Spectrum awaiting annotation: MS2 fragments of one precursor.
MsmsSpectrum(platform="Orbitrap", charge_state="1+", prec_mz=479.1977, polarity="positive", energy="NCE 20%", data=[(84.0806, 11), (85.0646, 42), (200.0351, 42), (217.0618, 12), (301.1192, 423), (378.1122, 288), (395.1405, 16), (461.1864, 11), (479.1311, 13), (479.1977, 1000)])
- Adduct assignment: [M+H]+
- Which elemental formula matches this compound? C30H26N2O4
- Substructures: amide; imide; benzene ring
- Best-matching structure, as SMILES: O=C(NCC1CCCO1)c1cccc(N2C(=O)C3C4c5ccccc5C(c5ccccc54)C3C2=O)c1
